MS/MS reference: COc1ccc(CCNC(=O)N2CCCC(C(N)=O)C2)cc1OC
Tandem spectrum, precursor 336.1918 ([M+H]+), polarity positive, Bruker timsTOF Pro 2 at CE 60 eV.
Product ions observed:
67.055 47
84.081 999
100.076 92
103.054 46
105.070 51
110.060 45
112.076 209
127.087 57
134.073 67
135.045 62
150.068 105
165.091 79
CCS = 168.8
